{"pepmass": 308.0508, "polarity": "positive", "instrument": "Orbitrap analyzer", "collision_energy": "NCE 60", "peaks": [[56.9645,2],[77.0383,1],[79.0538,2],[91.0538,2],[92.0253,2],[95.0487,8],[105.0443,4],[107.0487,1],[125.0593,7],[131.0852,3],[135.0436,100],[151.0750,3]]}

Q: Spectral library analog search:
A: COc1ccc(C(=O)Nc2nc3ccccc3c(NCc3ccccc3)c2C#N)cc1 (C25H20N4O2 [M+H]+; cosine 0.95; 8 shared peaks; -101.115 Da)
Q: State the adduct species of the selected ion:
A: [M+H]+
Q: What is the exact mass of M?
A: 307.0434
Q: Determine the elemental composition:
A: C15H14ClNO2S
Q: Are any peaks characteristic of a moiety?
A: 135.0436 = methylenedioxybenzyl or methoxybenzoyl
Q: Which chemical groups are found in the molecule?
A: amide, methoxy, benzene ring, thiophene, aryl chloride
Q: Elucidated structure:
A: COc1ccc(C(=O)N2CCc3sc(Cl)cc3C2)cc1
